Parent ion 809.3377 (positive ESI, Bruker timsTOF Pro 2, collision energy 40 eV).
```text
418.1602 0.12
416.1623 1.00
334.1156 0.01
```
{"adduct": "[2M+Na]+", "formula": "C19H25ClFN5O", "fragments": "416.1623 C19H25ClFN5NaO+"}
